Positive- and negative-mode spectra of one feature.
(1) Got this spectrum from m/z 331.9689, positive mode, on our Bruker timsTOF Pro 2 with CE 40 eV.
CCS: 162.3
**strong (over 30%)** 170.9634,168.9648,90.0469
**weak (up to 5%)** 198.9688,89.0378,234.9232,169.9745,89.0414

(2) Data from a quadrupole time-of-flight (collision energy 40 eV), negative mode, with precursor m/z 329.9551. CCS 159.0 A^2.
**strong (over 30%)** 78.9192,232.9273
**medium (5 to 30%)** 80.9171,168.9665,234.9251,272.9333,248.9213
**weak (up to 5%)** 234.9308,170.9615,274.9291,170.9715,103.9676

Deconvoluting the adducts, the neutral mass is 330.9616 from 331.9689 as [M+H]+; 330.9624 from 329.9551 as [M-H]-.
FORMULA: C10H10BrN3O3S
FRAGMENTS: from the [M+H]+ precursor, 168.9648 C7H6Br+, 90.0469 C7H6+, 89.0378 C7H5+
SMILES: Brc1ccc(C)c(S(=O)(=O)Nc2nonc2C)c1
